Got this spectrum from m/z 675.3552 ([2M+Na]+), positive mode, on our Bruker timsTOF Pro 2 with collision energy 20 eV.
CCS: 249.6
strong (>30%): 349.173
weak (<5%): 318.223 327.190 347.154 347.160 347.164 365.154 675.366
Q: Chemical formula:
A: C16H26N2O5
Q: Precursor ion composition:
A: C32H52N4NaO10+
Q: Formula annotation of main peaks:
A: 349.173 C16H26N2NaO5+
